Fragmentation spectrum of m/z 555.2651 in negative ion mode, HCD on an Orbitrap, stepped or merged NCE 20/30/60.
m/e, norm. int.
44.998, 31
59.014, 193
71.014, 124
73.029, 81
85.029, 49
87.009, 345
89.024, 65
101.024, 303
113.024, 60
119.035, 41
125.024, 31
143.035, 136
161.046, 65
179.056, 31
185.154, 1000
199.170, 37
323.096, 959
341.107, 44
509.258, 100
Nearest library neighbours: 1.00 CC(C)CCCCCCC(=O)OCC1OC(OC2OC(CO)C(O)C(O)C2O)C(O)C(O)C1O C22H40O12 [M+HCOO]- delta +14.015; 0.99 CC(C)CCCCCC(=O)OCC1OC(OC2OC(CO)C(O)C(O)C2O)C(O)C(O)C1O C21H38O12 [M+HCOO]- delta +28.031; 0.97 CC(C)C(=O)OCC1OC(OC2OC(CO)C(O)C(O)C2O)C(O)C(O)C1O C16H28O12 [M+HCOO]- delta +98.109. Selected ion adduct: [M+HCOO]-. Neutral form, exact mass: 510.2676. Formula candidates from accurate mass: C26H32F2N8O (+0.4 ppm), C23H42O12 (-1.4 ppm), C21H41F3O10 (+3.4 ppm); 107 CHNOPSFCl formulas within 5 ppm. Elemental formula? C23H42O12. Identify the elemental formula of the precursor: C24H43O14-. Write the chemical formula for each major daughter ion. 185.154 C11H21O2-, 143.035 C6H7O4-, 101.024 C4H5O3-, 87.009 C3H3O3-, 59.014 C2H3O2-. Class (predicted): Lipids and lipid-like molecules / Saccharolipids. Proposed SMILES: CC(C)CCCCCCCC(=O)OCC1OC(OC2OC(CO)C(O)C(O)C2O)C(O)C(O)C1O.
